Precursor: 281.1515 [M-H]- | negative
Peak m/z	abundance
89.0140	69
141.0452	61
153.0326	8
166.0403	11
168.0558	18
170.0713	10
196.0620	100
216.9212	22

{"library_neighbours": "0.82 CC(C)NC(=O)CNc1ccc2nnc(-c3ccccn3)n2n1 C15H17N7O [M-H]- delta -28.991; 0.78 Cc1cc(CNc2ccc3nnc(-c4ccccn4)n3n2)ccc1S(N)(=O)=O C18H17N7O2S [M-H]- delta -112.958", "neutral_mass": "282.1593", "formula": "C15H18N6", "rdbe": "10", "smiles": "CCC(CC)Nc1ccc2nnc(-c3ccccn3)n2n1", "instrument": "Orbitrap ID-X", "collision_energy": "NCE 60%"}
